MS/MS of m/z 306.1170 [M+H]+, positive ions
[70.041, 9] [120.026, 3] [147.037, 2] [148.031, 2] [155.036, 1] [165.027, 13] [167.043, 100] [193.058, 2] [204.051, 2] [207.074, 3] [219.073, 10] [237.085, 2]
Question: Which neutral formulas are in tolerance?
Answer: C8H21ClFN5O2S (+2.9 ppm), C14H13F2N5O (+3.0 ppm), C11H17F2N5OS (-8.1 ppm); 37 CHNOPSFCl formulas within 10 ppm
Question: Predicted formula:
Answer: C14H13F2N5O
Question: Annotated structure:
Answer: N#Cc1cc(F)c(N2CCC(O)(Cn3ccnn3)C2)c(F)c1
Question: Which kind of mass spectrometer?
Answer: Bruker timsTOF Pro 2
Question: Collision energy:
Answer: 40 eV
Question: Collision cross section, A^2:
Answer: 175.0
